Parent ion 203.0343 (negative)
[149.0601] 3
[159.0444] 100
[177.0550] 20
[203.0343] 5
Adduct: [M-H]-
Candidate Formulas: C6H9ClN4O2 (+0.8 ppm), C5H9N4O3P (+1.7 ppm), C12H9FS (+3.3 ppm), C11H8O4 (-3.3 ppm); 6 CHNOPSFCl formulas within 5 ppm
Formula: C11H8O4
Neutral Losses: CO2 (carbon dioxide) to 159.0444
Smiles: Cc1c(C(=O)O)oc2ccccc2c1=O
Instrument: Orbitrap ID-X
Collision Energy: NCE 15
